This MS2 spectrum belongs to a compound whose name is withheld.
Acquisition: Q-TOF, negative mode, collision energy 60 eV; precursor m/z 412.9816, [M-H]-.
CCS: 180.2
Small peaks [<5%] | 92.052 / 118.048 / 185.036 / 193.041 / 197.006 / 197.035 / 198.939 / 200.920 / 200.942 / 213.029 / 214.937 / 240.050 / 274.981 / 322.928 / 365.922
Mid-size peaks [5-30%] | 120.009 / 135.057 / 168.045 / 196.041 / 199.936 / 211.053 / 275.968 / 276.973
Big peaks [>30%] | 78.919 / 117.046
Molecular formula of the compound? C15H15BrN2O5S
SMILES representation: COc1cc(S(=O)(=O)Nc2ccccc2C(N)=O)c(OC)cc1Br
